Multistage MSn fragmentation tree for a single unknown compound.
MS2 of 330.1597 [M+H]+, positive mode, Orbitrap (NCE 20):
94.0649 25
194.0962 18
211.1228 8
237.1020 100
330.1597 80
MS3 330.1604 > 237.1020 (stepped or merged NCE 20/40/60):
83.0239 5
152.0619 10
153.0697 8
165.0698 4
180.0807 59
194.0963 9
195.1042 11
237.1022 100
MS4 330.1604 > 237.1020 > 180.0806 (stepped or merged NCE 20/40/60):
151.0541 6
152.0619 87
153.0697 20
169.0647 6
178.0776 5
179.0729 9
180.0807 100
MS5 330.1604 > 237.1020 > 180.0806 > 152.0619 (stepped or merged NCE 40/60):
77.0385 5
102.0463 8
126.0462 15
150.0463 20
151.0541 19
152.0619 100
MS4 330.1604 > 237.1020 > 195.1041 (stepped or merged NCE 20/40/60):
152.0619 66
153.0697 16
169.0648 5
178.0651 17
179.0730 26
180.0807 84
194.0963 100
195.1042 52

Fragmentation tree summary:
C21H20N3O+ -(C6H7N)-> C15H13N2O+ -(C2H3NO)-> C13H10N+ -(CH2N)-> C12H8+
C21H20N3O+ -(C6H7N)-> C15H13N2O+ -(CNO)-> C14H13N+
FORMULA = C21H19N3O
SMILES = CC(=NNC(=O)Nc1ccccc1)c1ccc(-c2ccccc2)cc1
